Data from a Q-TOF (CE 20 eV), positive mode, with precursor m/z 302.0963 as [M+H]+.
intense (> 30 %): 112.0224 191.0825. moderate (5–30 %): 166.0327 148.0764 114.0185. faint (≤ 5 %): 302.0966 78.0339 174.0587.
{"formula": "C15H15N3O2S", "smiles": "c1ccnc(SCCC(=O)Nc2ccc(C(N)=O)cc2)c1", "name": "4-[3-(pyridin-2-ylsulfanyl)propanamido]benzamide"}
